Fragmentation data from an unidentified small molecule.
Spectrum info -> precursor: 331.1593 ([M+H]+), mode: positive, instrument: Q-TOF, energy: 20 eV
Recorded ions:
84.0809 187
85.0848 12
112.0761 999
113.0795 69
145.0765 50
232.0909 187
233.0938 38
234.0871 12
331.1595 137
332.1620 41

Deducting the [M+H]+ adduct from the precursor gives 331.1593 - 1.0073 = 330.1520 Da.
Mass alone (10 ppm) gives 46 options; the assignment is C17H22N4OS, error +1.8 ppm, RDBE 9.
Assigned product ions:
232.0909 C12H14N3S+, loss of C5H9NO
112.0761 C6H10NO+, loss of C11H13N3S
84.0809 C5H10N+, loss of C12H13N3OS; tetrahydropyridinium (piperidine type)
Proposed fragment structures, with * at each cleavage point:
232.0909 *CSc1nnc(-c2ccccc2C)n1CC
112.0761 *CN1CCCCC1=O
Our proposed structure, CCn1c(SCN2CCCCC2=O)nnc1-c1ccccc1C, matches the formula C17H22N4OS.
